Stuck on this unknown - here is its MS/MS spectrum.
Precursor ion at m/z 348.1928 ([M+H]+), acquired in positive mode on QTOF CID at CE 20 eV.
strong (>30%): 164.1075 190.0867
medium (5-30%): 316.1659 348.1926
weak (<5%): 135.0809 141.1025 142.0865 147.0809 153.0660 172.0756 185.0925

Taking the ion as [M+H]+, the neutral mass is 348.1928 - 1.0073 = 347.1855 Da.
Searched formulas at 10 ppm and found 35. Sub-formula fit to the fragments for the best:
C9H27FN7O4P +2.6 ppm, 91%
C18H25N3O4 +2.9 ppm, 100%
C23H25NO2 -8.7 ppm, 94%
Under C18H25N3O4, m/z 185.0925 reads as C8H13N2O3+; under C23H25NO2 it has no valid formula.
C18H25N3O4 accounts for the largest share of fragment intensity and is selected (+2.9 ppm, RDBE 8).
Fragment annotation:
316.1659 C17H22N3O3+, loss of methanol (CH4O)
190.0867 C11H12NO2+, loss of C7H14N2O2
185.0925 C8H13N2O3+, loss of C10H13NO
164.1075 C10H14NO+, loss of C8H12N2O3
142.0865 C7H12NO2+, loss of C11H14N2O2
Likely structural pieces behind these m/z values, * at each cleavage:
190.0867 *C(=O)N1CCc2ccc(OC)cc2C1
185.0925 *C(=O)NC1CCN(C(=O)OC)CC1
164.1075 *N1CCc2ccc(OC)cc2C1
142.0865 *C1CCN(C(=O)OC)CC1
It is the C18H25N3O4 compound drawn as COC(=O)N1CCC(NC(=O)N2CCc3ccc(OC)cc3C2)CC1.
